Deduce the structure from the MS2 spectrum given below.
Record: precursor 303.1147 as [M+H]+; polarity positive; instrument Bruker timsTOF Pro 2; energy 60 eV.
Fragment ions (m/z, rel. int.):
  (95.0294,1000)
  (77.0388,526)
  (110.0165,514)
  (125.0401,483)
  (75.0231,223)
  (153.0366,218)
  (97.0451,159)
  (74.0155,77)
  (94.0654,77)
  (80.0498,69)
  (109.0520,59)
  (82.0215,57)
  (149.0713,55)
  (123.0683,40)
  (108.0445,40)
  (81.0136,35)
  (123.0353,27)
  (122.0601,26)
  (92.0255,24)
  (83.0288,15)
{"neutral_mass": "302.1067", "formula": "C16H15FN2O3", "rdbe": "10", "groups": "amide; methoxy; benzene ring; pyridine; aryl fluoride", "smiles": "COc1cc(C(=O)N2CCOc3ncc(C)cc32)ccc1F"}
